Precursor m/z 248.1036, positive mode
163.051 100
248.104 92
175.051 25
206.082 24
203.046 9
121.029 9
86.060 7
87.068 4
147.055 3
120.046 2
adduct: [M+H]+
formula: C12H13N3O3
neutral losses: C2H7N (dimethylamine or ethylamine) to 203.046
smiles: CCNC(=O)COc1ccc(-c2nnco2)cc1
instrument: Bruker timsTOF Pro 2
collision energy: 20 eV
ccs: 158.5
